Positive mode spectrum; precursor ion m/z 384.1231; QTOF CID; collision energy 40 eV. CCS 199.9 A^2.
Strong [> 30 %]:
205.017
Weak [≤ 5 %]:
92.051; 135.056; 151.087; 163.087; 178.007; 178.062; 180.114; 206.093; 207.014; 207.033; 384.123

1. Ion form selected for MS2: [M+H]+
2. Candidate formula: C19H18ClN5O2
3. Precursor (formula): C19H19ClN5O2+
4. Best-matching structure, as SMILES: O=C(c1cnn(-c2cccc(Cl)c2)c1)N1CCc2c(ncn(CC)c2=O)C1
